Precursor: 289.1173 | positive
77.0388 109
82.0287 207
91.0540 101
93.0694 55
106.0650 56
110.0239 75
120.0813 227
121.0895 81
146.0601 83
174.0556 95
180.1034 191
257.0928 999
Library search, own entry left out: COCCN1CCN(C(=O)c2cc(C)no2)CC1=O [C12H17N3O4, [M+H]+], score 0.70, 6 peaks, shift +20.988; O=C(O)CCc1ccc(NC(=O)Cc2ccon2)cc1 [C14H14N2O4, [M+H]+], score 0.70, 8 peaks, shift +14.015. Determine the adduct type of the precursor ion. [M+H]+. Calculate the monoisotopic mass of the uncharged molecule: 288.1110. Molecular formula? C15H16N2O4. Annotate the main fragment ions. 257.0928 C14H13N2O3+, 180.1034 C10H14NO2+, 174.0556 C10H8NO2+, 146.0601 C9H8NO+, 121.0895 C8H11N+, 120.0813 C8H10N+, 82.0287 C4H4NO+, 77.0388 C6H5+. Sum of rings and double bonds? 9. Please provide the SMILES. COC(=O)c1cc(NC(=O)Cc2ccon2)cc(C)c1C. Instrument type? Bruker timsTOF Pro 2. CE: 20/40/60 eV combined. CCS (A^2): 168.4.
